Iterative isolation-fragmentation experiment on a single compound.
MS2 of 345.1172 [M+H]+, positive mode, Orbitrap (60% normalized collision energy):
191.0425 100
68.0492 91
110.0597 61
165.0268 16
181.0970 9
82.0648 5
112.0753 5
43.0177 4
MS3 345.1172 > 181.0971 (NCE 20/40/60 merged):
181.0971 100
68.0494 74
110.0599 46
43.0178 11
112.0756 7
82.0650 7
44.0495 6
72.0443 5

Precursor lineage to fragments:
C14H16F3N4O3+ -(C5H3F3N2O)-> C9H13N2O2+
Chemical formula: C14H15F3N4O3
Annotation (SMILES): Cc1noc(C)c1CC(=O)NCCn1nc(C(F)(F)F)ccc1=O
